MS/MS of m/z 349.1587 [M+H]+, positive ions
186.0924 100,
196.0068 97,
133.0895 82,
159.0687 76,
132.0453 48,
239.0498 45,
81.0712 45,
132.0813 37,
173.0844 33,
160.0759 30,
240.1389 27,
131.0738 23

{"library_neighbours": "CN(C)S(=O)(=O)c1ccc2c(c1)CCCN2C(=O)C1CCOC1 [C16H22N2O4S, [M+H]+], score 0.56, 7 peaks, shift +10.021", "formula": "C18H24N2O3S", "precursor_ion": "C18H25N2O3S+", "fragments": "186.0924 C12H12NO+, 159.0687 C10H9NO+, 133.0895 C9H11N+, 132.0813 C9H10N+, 81.0712 C6H9+", "groups": "amide, sulfonamide, benzene ring", "smiles": "N1(C(=O)C2CC=CCC2)CCCc2cc(S(=O)(=O)N(C)C)ccc21", "instrument": "Bruker timsTOF Pro 2", "collision_energy": "40 eV", "ccs": "187.6"}
